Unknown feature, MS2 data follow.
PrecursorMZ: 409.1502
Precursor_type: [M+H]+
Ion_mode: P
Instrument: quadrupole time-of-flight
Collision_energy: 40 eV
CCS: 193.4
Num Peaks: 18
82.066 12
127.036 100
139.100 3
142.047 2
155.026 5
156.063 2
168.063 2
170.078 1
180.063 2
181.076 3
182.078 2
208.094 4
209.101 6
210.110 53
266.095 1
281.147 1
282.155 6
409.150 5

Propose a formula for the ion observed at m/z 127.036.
C7H5F2+
The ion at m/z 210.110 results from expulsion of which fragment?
C9H10ClNO2
Which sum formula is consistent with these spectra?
C21H23ClF2N2O2
Functional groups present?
amide; tertiary amine; benzene ring; piperidine; aryl fluoride; aryl chloride
Please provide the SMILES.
CC(Oc1ccccc1Cl)C(=O)NC1CCN(Cc2ccc(F)c(F)c2)CC1
